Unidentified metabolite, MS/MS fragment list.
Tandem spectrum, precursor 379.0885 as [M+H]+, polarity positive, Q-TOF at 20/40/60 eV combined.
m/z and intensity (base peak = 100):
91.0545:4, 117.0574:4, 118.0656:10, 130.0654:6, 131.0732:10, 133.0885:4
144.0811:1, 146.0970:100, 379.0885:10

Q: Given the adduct [M+H]+, what is the neutral mass? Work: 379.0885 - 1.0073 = 378.0812 Da.
formula_candidates=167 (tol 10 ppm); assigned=C18H19ClN2O3S; error=+1.9 ppm; rdbe=10
Reading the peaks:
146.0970 C10H12N+, loss of C8H8ClNO3S
133.0885 C9H11N+, loss of C9H9ClNO3S
131.0732 C9H9N+, loss of C9H11ClNO3S
130.0654 C9H8N+, loss of C9H12ClNO3S
118.0656 C8H8N+, loss of C10H12ClNO3S
What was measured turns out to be CS(=O)(=O)c1ccc(Cl)c(NC(=O)CN2CCCc3ccccc32)c1, i.e. C18H19ClN2O3S.
